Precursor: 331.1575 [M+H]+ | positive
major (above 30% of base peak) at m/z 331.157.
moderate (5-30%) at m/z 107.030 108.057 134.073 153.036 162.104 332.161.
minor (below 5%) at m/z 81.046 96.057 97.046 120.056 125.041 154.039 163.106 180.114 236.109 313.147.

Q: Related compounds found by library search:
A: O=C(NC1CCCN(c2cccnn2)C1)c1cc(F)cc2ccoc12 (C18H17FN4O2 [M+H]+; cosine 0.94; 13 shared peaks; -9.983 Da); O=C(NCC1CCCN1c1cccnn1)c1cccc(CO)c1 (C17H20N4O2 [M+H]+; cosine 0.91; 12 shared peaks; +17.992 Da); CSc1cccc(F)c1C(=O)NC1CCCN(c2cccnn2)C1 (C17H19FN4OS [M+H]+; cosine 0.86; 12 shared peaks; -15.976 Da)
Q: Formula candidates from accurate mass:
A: C9H26N6O3S2 (-1.7 ppm), C17H19FN4O2 (+3.1 ppm), C20H18N4O (+6.5 ppm), C20H26S2 (+8.0 ppm); 49 CHNOPSFCl formulas within 10 ppm
Q: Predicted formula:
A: C17H19FN4O2
Q: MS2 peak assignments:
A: 313.147 C17H18FN4O+, 153.036 C8H6FO2+, 107.030 C7H4F+
Q: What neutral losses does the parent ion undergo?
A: H2O (water) to 313.147
Q: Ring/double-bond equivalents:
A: 10
Q: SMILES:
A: O=C(NC1CCCN(c2cccnn2)C1)c1ccc(CO)c(F)c1
Q: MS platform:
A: Bruker timsTOF Pro 2
Q: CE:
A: stepped 20/40/60 eV
Q: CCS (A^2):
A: 179.3
